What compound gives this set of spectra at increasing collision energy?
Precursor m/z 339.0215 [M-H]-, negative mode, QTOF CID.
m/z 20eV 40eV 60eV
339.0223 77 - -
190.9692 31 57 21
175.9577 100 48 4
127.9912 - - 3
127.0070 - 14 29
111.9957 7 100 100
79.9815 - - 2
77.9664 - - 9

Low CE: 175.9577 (C5H3ClNO2S-) most intense. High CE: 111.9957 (C5H3ClN-) most intense.
formula: C14H13ClN2O4S
smiles: O=S(=O)(NC(Cc1ccccc1)C(=O)O)c1cncc(Cl)c1
name: (2R)-2-(5-chloropyridine-3-sulfonamido)-3-phenylpropanoic acid
